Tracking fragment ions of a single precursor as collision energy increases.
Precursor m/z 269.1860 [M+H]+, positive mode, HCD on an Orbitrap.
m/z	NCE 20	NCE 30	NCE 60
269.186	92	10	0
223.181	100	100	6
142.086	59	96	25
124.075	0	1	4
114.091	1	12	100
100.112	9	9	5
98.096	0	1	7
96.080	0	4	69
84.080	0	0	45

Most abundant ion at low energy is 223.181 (C13H23N2O+); at high energy it is 114.091 (C6H12NO+).
Formula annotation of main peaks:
223.181 C13H23N2O+, 142.086 C7H12NO2+, 114.091 C6H12NO+, 96.080 C6H10N+, 84.080 C5H10N+
Formula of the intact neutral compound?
C14H24N2O3
SMILES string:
CC1CCN(C(=O)CN2CCCC2(C)C(=O)O)CC1
Identify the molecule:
2-methyl-1-[2-(4-methylpiperidin-1-yl)-2-oxoethyl]pyrrolidine-2-carboxylic acid
